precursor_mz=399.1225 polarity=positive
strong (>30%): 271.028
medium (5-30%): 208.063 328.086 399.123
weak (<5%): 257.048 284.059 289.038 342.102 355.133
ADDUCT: [M+H]+
FORMULA: C20H19ClN4O3
FRAGMENTS: 328.086 C17H15ClN3O2+; 284.059 C15H11ClN3O+; 271.028 C14H8ClN2O2+
SMILES: c1(-c2cc(C(=O)N3CCCN(C)C(=O)C3)nn2-c2cccc(Cl)c2)ccco1
INSTRUMENT: Bruker timsTOF Pro 2
COLLISION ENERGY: 40 eV
CCS: 192.2
